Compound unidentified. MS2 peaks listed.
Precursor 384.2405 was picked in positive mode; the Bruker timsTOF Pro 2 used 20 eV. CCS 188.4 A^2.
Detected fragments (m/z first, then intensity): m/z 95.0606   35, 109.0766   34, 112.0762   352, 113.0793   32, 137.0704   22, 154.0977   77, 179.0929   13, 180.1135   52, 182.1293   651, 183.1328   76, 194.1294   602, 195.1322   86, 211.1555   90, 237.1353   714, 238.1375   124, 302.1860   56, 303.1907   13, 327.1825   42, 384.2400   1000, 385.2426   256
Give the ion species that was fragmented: [M+H]+. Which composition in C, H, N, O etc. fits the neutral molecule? C21H29N5O2. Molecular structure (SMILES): c1(C2CC2CNC(=O)NCC2OCCN(C)C2c2cnn(C)c2)ccccc1.
